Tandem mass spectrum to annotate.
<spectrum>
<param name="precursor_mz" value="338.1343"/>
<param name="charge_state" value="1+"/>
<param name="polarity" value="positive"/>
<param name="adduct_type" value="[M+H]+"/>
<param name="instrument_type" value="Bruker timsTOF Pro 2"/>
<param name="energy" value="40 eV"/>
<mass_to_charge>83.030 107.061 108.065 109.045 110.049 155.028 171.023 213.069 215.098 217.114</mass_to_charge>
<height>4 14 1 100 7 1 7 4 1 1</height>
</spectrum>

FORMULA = C16H20FN3O2S
SMILES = Cn1cc(C2CS(=O)(=O)CCCN2Cc2ccccc2F)cn1
